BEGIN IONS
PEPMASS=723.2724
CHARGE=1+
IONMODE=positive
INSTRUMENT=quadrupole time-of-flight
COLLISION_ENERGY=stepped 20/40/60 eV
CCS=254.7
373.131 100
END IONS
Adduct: [2M+Na]+
Neutral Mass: 350.1413
Formula: C16H22N4O3S
Smiles: COCc1nc(C)c(-c2nc(C3(NC(C)=O)CCCCC3)no2)s1
Name: N-(1-{5-[2-(methoxymethyl)-4-methyl-1,3-thiazol-5-yl]-1,2,4-oxadiazol-3-yl}cyclohexyl)acetamide
